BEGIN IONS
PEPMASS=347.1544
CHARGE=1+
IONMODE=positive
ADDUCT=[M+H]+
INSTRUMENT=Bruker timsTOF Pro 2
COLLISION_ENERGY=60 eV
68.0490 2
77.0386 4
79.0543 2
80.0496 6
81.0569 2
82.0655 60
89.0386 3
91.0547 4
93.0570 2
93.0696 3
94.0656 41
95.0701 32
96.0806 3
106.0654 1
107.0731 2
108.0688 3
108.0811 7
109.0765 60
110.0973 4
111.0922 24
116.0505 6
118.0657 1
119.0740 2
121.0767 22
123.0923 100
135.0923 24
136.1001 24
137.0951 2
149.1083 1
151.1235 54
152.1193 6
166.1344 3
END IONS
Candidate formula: C17H22N4O2S. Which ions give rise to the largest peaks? 151.1235 C9H15N2+; 136.1001 C8H12N2+; 135.0923 C8H11N2+; 123.0923 C7H11N2+; 121.0767 C7H9N2+; 111.0922 C6H11N2+; 109.0765 C6H9N2+; 94.0656 C6H8N+. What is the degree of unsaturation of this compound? 9. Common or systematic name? 5-cyano-2-methyl-N-[1-(1,3,5-trimethyl-1H-pyrazol-4-yl)propan-2-yl]benzene-1-sulfonamide. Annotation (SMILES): Cc1ccc(C#N)cc1S(=O)(=O)NC(C)Cc1c(C)nn(C)c1C.
